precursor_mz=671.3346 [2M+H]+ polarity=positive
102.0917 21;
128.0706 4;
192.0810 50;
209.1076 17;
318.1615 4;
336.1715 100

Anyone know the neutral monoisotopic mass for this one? 335.1634
Give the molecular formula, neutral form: C20H21N3O2
Anyone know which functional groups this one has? alcohol, nitrile, urea, benzene ring, pyrrolidine
State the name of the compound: N-({2'-cyano-[1,1'-biphenyl]-4-yl}methyl)-2-(hydroxymethyl)pyrrolidine-1-carboxamide
Give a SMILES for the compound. c1cccc(-c2ccc(CNC(=O)N3CCCC3CO)cc2)c1C#N
Instrument: Bruker timsTOF Pro 2
Collision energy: 40 eV
Collision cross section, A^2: 243.7
